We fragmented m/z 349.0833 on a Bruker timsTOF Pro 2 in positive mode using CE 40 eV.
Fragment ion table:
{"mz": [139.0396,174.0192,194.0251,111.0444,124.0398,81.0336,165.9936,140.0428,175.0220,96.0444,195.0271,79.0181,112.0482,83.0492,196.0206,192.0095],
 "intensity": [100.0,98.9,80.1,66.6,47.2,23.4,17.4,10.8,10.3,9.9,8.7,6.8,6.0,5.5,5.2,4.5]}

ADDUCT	[M+H]+
FORMULA	C14H15F3N2O3S
FRAGMENTS	139.0396 C7H7O3+, 124.0398 C6H6NO2+, 111.0444 C6H7O2+, 96.0444 C5H6NO+, 81.0336 C5H5O+
SMILES	CCC(NC(=O)c1ccc(COC)o1)c1nc(C(F)(F)F)cs1
